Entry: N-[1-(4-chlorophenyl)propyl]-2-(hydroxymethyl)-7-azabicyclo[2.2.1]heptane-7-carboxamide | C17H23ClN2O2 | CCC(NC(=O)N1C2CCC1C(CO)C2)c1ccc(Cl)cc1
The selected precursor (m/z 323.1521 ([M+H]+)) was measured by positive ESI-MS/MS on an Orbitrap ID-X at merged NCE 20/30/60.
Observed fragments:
	56.0492   3
	67.0539   17
	91.0539   7
	93.0695   18
	95.0488   3
	110.0961   3
	111.0802   5
	125.0149   35
	128.1067   100
	153.0464   6
	171.1127   5
	323.1524   7
